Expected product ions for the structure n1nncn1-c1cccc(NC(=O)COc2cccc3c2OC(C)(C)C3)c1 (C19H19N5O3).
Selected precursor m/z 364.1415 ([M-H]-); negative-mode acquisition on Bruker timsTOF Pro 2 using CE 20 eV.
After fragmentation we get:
LARGE [>30%]: 364.142; 336.136
MEDIUM [5-30%]: 306.137; 278.130; 163.076; 172.051; 131.049; 173.036
Collision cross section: 193.9
